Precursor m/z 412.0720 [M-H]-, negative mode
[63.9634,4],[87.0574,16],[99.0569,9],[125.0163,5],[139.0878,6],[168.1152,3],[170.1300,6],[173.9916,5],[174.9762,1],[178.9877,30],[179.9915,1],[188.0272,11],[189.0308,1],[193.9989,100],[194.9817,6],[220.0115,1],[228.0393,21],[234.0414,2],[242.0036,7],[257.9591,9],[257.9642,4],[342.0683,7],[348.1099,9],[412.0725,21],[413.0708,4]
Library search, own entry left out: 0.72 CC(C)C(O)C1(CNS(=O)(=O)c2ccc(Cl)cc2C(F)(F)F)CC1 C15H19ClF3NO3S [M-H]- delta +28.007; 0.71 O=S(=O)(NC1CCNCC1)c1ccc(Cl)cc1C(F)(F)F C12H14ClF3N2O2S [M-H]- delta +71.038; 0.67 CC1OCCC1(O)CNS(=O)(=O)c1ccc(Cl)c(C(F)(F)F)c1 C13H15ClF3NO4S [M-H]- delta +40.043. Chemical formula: C15H19ClF3N3O3S. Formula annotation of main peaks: 342.0683 C14H17ClN3O3S-, 178.9877 C7H3ClF3-, 170.1300 C8H16N3O-, 99.0569 C4H7N2O-, 87.0574 C3H7N2O-. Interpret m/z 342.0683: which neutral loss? CHF3. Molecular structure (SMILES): CNC(=O)CN1CCC(NS(=O)(=O)c2ccc(Cl)cc2C(F)(F)F)CC1. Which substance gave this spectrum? 2-{4-[4-chloro-2-(trifluoromethyl)benzenesulfonamido]piperidin-1-yl}-N-methylacetamide. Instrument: Bruker timsTOF Pro 2. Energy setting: 40 eV. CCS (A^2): 189.1.
